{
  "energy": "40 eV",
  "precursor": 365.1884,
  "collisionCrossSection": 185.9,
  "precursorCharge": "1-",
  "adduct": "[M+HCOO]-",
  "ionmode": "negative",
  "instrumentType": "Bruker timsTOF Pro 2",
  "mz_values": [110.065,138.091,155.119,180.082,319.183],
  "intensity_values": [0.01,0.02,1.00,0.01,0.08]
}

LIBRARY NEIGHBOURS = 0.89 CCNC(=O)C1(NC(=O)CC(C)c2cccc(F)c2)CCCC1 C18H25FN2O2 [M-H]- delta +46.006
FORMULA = C18H25FN2O2
GROUPS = amide, benzene ring, aryl fluoride
SMILES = C1CCCC1(NC(=O)CC(C)c1ccc(F)cc1)C(=O)NCC
